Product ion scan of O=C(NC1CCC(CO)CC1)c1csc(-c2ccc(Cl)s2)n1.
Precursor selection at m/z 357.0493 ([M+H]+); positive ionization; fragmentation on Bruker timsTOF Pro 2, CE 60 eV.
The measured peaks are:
BIG PEAKS: 155.968
MID-SIZE PEAKS: 199.940; 227.935
SMALL PEAKS: 95.086; 142.960; 164.971; 167.968; 172.929
